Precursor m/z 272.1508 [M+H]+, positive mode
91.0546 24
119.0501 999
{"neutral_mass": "271.1433", "candidate_formulas": "C14H17N5O (+0.8 ppm), C13H22ClN3O (-6.0 ppm), C8H19F2N5O3 (-7.6 ppm), C8H22ClN5O3 (+8.9 ppm), C7H22N5O4P (+9.5 ppm); 14 CHNOPSFCl formulas within 10 ppm", "formula": "C14H17N5O", "fragments": "119.0501 C8H7O+", "groups": "amide; benzene ring", "name": "N-[1-(1-cyclopropyl-1H-1,2,3,4-tetrazol-5-yl)ethyl]-4-methylbenzamide", "smiles": "Cc1ccc(C(=O)NC(C)c2nnnn2C2CC2)cc1", "instrument": "Bruker timsTOF Pro 2", "collision_energy": "20 eV", "ccs": "165.1"}
